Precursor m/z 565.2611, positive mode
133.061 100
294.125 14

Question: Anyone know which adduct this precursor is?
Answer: [2M+Na]+
Question: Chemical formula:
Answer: C12H21N3O2S
Question: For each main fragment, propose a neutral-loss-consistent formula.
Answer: 294.125 C12H21N3NaO2S+
Question: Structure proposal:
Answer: C(CC1CCCC1)S(=O)(=O)N(C)c1ccn(C)n1
Question: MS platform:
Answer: Bruker timsTOF Pro 2
Question: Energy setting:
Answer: 60 eV
Question: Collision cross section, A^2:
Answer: 238.4
